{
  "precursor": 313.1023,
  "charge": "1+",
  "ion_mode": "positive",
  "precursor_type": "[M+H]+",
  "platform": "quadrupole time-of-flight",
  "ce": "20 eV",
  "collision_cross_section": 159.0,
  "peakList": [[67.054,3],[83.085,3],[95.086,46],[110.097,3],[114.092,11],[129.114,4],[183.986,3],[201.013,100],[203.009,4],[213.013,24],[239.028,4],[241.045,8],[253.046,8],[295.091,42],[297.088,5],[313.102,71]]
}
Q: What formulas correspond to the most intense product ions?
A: 295.091 C14H16FN2O2S+, 213.013 C8H6FN2O2S+, 201.013 C7H6FN2O2S+, 114.092 C6H12NO+, 95.086 C7H11+
Q: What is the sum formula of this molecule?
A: C14H17FN2O3S
Q: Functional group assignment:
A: alcohol; nitrile; sulfonamide; benzene ring; piperidine; aryl fluoride
Q: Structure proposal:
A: CC1CCC(CO)CN1S(=O)(=O)c1cccc(F)c1C#N
